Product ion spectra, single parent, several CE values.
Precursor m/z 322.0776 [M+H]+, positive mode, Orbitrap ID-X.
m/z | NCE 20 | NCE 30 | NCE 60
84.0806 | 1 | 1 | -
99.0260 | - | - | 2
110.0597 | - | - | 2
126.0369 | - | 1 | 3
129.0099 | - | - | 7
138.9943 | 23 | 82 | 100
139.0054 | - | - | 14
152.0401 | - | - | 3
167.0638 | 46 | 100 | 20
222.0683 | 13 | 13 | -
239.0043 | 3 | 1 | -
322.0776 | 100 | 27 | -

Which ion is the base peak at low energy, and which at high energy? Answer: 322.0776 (C15H17ClN3OS+) and 138.9943 (C7H4ClO+), respectively.
1. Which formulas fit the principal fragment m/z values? 222.0683 C12H13ClNO+, 167.0638 C8H11N2S+, 138.9943 C7H4ClO+
2. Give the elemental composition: C15H16ClN3OS
3. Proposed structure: C1(c2nnc(C)s2)CCCN(C(=O)c2ccc(Cl)cc2)C1
